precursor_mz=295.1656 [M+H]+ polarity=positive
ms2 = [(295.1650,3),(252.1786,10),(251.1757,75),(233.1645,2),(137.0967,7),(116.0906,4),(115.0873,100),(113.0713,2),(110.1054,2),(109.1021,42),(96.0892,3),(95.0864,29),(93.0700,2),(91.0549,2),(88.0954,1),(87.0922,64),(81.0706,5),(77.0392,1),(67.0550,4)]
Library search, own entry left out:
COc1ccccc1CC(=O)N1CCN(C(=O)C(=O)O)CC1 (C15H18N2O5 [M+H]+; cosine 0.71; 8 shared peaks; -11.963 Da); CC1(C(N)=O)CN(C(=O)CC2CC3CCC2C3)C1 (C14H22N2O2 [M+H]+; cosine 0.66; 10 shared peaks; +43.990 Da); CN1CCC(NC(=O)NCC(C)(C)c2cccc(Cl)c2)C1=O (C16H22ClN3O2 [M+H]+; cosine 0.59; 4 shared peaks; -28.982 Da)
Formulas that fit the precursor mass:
C8H22N8O2S (-1.1 ppm), C15H22N2O4 (+1.2 ppm), C12H23FN2O5 (-2.6 ppm), C13H19FN6O (-7.2 ppm); 21 CHNOPSFCl formulas within 10 ppm
Proposed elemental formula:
C15H22N2O4
Suggested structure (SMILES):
O=C(O)C(=O)N1CCN(C(=O)CC2CC3CCC2C3)CC1
MS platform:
Bruker timsTOF Pro 2
Which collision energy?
20/40/60 eV combined
CCS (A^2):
174.3
